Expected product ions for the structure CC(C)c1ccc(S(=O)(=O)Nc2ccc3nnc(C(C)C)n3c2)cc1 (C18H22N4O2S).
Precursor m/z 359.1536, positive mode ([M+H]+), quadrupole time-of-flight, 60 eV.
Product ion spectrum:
77.0398 26
80.0378 613
91.0549 418
103.0546 44
104.0624 45
107.0486 26
108.0562 271
117.0707 49
119.0860 77
121.0641 254
134.0718 77
148.0750 999
149.0949 31
161.0828 658
175.0984 138
176.1058 113
Ion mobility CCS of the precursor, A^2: 190.8
